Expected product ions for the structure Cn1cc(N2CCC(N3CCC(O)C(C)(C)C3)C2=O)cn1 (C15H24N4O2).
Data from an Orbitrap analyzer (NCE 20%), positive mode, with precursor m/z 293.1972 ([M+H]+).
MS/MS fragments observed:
138.1278/25(C9H16N+) 156.1381/99(C9H18NO+) 193.1082/50(C9H13N4O+) 275.1868/231(C15H23N4O+) 293.1973/999(C15H25N4O2+)
